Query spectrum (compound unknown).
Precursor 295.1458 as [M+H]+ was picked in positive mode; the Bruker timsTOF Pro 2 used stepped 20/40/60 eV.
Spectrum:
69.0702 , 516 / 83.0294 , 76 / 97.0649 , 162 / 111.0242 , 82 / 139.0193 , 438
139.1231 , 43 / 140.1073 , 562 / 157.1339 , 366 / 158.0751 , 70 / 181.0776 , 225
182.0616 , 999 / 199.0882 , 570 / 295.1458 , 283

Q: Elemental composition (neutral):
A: C15H19FN2O3
Q: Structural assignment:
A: O=C(NCCNC(=O)C1CCCC1)c1cc(F)ccc1O
Q: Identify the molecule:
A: N-[2-(cyclopentylformamido)ethyl]-5-fluoro-2-hydroxybenzamide
